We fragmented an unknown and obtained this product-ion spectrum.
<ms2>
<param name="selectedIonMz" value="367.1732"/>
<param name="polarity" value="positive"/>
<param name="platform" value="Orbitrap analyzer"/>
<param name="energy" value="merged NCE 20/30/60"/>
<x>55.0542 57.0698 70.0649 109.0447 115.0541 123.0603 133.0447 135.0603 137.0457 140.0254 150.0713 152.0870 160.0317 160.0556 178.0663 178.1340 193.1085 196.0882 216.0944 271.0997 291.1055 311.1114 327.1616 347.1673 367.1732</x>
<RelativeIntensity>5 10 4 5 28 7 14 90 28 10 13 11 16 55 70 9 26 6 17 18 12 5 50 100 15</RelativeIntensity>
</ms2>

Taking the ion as [M+H]+, the neutral mass is 367.1732 - 1.0073 = 366.1659 Da.
Of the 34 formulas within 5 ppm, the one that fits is C18H21F3N4O (-2.2 ppm, RDBE 9).
Which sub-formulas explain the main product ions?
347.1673 C18H21F2N4O+, loss of hydrogen fluoride (FH)
327.1616 C18H20FN4O+, loss of F2H2
178.0663 C10H9FNO+, loss of C8H13F2N3
160.0556 C10H7FN+, loss of C8H15F2N3O
135.0603 C9H8F+, loss of C9H14F2N4O
Substructures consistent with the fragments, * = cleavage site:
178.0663 *C(=O)N1CCc2cc(F)ccc2C1
135.0603 *CCc1cc(F)ccc1C*
The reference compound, CC(C)Cn1ncc(NC(=O)N2CCc3cc(F)ccc3C2)c1C(F)F, has the formula C18H21F3N4O.
